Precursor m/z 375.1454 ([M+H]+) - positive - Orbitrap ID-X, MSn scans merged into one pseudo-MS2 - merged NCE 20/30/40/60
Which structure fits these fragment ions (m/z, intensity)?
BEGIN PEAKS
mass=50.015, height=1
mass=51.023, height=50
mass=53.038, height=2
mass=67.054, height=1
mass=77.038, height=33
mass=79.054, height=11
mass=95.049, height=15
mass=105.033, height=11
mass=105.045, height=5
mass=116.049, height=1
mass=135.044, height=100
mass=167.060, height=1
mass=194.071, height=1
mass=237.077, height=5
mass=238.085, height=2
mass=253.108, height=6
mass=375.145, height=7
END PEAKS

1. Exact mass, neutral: 374.1379
2. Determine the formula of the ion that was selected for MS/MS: C21H19N4O3+
3. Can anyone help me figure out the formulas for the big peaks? 135.044 C8H7O2+, 95.049 C6H7O+, 77.038 C6H5+
4. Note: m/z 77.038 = C6H5+
5. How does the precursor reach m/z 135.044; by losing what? C13H12N4O
6. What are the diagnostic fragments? 135.044 = methylenedioxybenzyl or methoxybenzoyl; 77.038 = phenyl
7. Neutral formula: C21H18N4O3
8. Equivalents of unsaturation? 15
9. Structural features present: benzene ring
10. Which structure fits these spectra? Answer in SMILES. Cc1ccc(-c2ccc3nn(Cc4ccc5c(c4)OCO5)c(=O)n3n2)cc1C
